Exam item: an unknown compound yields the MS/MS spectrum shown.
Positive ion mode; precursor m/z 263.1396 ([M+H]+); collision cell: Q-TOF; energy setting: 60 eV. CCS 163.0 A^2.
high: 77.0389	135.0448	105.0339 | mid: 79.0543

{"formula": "C14H18N2O3", "smiles": "CN(Cc1ccc2c(c1)OCO2)C(=O)C1CCNC1"}
